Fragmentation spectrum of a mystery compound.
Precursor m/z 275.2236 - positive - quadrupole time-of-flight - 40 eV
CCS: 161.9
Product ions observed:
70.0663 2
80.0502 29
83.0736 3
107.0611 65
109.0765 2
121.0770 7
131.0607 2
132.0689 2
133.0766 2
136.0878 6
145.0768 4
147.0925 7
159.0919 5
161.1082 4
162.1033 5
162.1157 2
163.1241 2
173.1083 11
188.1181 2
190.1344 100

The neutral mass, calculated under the [M+H]+ assumption, is 275.2236 - 1.0073 = 274.2163 Da.
Considering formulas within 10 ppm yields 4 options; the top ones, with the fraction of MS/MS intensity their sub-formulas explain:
C13H27FN4O -2.1 ppm, 1%
C16H26N4 +2.1 ppm, 99%
C15H31ClN2 -4.6 ppm, 1%
C15H30O4 +7.0 ppm, 0%
C16H26N4 is favoured by the fragmentation data (+2.1 ppm; RDBE 6).
Here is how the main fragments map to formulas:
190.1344 C11H16N3+, loss of piperidine (C5H11N)
173.1083 C11H13N2+, loss of C5H14N2
147.0925 C9H11N2+, loss of C7H16N2
136.0878 C7H10N3+, loss of C9H17N
121.0770 C7H9N2+, loss of C9H18N2
107.0611 C6H7N2+, loss of C10H20N2
80.0502 C5H6N+, loss of C11H21N3
Pieces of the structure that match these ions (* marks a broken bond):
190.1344 *C1CCCN(Cc2ccnc(N)c2)C1
173.1083 *c1cc(CN2CCCC(*)C2)ccn1
107.0611 *Cc1ccnc(N)c1
Pretty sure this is C(c1ccnc(N)c1)N1CCCC(N2CCCCC2)C1 - formula checks out as C16H26N4.
